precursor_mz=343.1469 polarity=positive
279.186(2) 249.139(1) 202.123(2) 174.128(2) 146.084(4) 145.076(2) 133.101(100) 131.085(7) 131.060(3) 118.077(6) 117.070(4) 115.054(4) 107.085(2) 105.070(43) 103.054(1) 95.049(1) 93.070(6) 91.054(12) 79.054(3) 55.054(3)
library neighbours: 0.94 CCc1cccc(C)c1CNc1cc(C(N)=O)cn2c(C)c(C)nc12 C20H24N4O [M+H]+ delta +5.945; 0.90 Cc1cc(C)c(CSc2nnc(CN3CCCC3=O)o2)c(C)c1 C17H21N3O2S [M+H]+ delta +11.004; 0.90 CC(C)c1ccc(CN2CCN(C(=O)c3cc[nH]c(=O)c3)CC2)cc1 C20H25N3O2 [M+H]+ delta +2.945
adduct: [M+H]+
formula: C19H22N2O2S
fragments: 146.084 C9H10N2+, 133.101 C10H13+, 131.085 C10H11+, 131.060 C8H7N2+, 118.077 C9H10+, 117.070 C9H9+, 115.054 C9H7+
smiles: Cc1cc2ncn(S(=O)(=O)c3c(C)c(C)cc(C)c3C)c2cc1C
instrument: Orbitrap ID-X
collision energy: NCE 60%
